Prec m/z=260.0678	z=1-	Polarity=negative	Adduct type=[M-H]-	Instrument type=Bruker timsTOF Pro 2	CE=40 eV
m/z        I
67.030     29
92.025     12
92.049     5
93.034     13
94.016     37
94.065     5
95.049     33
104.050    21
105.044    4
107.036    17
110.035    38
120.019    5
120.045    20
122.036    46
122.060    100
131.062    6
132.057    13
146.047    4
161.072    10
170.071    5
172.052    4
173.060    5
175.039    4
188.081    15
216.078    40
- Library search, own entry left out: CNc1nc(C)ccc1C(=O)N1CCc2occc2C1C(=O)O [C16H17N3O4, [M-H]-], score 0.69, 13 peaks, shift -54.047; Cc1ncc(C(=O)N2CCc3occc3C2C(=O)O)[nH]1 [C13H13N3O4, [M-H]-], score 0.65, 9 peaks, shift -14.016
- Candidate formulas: C12H11N3O4 (+0.5 ppm), C6H17Cl2N5O2 (-3.3 ppm), C9H12FN3O5 (-3.9 ppm); 25 CHNOPSFCl formulas within 10 ppm
- Candidate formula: C12H11N3O4
- Which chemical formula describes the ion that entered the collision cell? C12H10N3O4-
- Major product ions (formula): 216.078 C11H10N3O2-; 122.060 C7H8NO-; 122.036 C5H4N3O-; 110.035 C4H4N3O-; 95.049 C6H7O-
- Structural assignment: O=C(O)C1c2ccoc2CCN1C(=O)c1cnc[nH]1
- Common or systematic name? 5-(1H-imidazole-5-carbonyl)-4H,5H,6H,7H-furo[3,2-c]pyridine-4-carboxylic acid
